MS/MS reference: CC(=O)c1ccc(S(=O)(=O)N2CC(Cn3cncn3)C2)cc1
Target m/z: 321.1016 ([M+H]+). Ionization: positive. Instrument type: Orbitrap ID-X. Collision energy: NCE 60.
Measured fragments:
43.0177   10.5 (C2H3O+) | 91.0539   100.0 (C7H7+)
108.0553   32.6 (C5H6N3+) | 109.0632   15.0 (C5H7N3+)
119.0489   24.8 (C8H7O+) | 137.0595   11.4
147.0551   64.3 | 183.0111   8.5 (C8H7O3S+)
